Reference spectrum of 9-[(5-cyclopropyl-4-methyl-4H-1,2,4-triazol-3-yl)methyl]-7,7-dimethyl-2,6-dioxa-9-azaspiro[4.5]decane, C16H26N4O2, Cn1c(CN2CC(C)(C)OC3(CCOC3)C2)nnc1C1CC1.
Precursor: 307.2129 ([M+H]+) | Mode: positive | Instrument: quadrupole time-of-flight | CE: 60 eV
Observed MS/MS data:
m/z 70.067, 4 [C4H8N+]; 82.066, 5 [C5H8N+]; 83.074, 3 [C5H9N+]; 84.082, 34 [C5H10N+]; 85.030, 3 [C4H5O2+]; 86.097, 14 [C5H12N+]; 96.082, 3 [C6H10N+]; 98.098, 100 [C6H12N+]; 100.113, 27 [C6H14N+]; 124.088, 23 [C6H10N3+]; 128.108, 14 [C7H14NO+]; 184.134, 27 [C10H18NO2+]
Collision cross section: 177.1
